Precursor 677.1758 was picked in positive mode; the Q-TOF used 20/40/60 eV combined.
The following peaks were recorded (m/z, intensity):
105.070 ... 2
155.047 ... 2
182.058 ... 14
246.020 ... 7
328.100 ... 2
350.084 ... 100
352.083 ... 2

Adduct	[2M+Na]+
Formula	C18H17NO3S
Precursor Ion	C36H34N2NaO6S2+
Fragments	246.020 C10H9NNaO3S+, 182.058 C10H9NNaO+
Smiles	CC(c1ccccc1)S(=O)(=O)Cc1cc(-c2ccccc2)on1
Name	5-phenyl-3-[(1-phenylethanesulfonyl)methyl]-1,2-oxazole
